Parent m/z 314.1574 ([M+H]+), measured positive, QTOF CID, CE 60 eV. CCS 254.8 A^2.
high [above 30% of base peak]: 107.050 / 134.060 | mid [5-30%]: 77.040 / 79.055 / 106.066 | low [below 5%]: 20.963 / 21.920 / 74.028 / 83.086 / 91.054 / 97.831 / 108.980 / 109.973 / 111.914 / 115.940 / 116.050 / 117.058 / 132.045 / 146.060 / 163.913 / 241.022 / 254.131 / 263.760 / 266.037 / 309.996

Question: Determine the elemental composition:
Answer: C16H21F2NO3
Question: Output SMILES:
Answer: Cc1cccc(OC(F)F)c1NC(=O)COC1CCCCC1
Question: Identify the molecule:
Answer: 2-(cyclohexyloxy)-N-[2-(difluoromethoxy)-6-methylphenyl]acetamide
